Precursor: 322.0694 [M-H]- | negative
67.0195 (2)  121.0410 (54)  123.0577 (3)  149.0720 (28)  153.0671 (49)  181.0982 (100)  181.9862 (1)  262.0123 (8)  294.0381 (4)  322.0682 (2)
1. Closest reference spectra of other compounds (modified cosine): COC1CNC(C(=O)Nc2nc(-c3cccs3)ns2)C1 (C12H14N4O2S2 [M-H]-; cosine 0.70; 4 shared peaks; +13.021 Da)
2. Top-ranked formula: C14H17N3O2S2
3. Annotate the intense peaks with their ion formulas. 294.0381 C12H12N3O2S2-; 262.0123 C11H8N3OS2-
4. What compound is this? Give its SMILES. COCCC1(C(=O)Nc2nc(-c3ccsc3)ns2)CCC1
5. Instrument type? Bruker timsTOF Pro 2
6. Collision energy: 40 eV
7. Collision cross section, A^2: 179.7
